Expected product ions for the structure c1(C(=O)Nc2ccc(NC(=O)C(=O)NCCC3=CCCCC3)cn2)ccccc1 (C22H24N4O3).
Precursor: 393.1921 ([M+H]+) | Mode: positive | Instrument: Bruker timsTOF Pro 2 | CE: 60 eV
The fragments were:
data = [
    (105.0338,100),
    (119.0244,55),
    (222.0659,41),
    (77.0387,40),
    (91.0299,7),
    (147.0210,2)
]
